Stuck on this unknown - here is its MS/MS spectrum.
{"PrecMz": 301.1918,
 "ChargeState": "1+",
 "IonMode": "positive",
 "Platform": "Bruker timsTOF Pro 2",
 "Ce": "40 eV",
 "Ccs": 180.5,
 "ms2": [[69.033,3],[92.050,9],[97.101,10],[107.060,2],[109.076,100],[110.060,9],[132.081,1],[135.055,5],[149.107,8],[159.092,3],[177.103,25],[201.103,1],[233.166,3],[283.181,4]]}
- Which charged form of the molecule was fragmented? [M+H]+
- What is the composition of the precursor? C18H25N2O2+
- Parent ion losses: H2O (water) to 283.181
- What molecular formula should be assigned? C18H24N2O2
- What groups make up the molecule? amide; benzene ring
- Enter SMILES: O=C(CC1CCCCC1)Nc1cccc(NC(=O)C2CC2)c1
